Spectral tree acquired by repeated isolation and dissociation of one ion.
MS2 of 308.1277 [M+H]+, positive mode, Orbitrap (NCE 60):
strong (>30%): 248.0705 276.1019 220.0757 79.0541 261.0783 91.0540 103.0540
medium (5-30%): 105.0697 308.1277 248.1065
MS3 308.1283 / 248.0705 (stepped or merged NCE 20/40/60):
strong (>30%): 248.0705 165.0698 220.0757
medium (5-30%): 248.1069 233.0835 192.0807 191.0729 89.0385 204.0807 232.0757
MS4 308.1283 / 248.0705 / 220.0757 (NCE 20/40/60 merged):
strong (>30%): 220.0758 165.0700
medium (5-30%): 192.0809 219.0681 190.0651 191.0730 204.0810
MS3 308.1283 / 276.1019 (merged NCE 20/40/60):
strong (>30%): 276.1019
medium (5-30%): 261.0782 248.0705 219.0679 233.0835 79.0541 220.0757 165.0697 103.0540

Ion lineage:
C19H18NO3+, minus C3H8O gives C16H10NO2+, minus CO gives C15H10NO+
C19H18NO3+, minus CH4O gives C18H14NO2+
1. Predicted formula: C19H17NO3
2. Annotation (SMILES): CCc1ccc(-n2cc(C(=O)OC)c3ccccc3c2=O)cc1
